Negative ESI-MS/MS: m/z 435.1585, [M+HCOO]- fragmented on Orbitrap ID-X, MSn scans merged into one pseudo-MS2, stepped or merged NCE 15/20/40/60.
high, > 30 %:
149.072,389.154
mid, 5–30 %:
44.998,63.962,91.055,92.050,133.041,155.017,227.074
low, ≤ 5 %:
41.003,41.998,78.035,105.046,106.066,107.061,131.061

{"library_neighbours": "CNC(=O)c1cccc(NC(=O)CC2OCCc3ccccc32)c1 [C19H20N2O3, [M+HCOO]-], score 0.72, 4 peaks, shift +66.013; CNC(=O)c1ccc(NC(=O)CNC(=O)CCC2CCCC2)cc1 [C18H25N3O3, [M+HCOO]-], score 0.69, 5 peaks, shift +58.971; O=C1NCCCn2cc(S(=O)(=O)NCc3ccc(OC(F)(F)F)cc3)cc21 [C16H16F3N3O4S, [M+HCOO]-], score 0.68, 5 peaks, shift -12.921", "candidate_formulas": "C21H19FN6O (-0.4 ppm), C10H28Cl2N10S (+1.7 ppm), C19H29F2O2PS (+2.3 ppm), C16H19F5N6 (+3.0 ppm), C10H21F3N8O5 (+4.1 ppm); 60 CHNOPSFCl formulas within 5 ppm", "formula": "C21H19FN6O", "neutral_losses": "CH2O2 (formic acid from the adduct) to 389.154", "rdbe": "15", "name": "3-{[2-(4-FLUOROPHENYL)IMIDAZO[1,2-A]PYRAZIN-3-YL]AMINO}-N-[(PYRIDIN-2-YL)METHYL]PROPANAMIDE", "smiles": "O=C(CCNc1c(-c2ccc(F)cc2)nc2cnccn12)NCc1ccccn1"}
